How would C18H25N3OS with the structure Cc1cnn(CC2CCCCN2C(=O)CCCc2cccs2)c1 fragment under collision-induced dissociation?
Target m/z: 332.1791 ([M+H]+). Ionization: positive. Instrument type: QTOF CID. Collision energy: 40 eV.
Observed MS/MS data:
# over 30%
98.0966 [C6H12N+] 152.1076 [C9H14NO+] 250.1266 [C14H20NOS+]
# 5 to 30%
97.0106 [C5H5S+] 153.0375 [C8H9OS+] 252.1240
# up to 5%
111.0264 [C6H7S+] 125.0418 [C7H9S+] 135.0268 [C8H7S+] 166.1234 [C10H16NO+]
CCS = 176.5
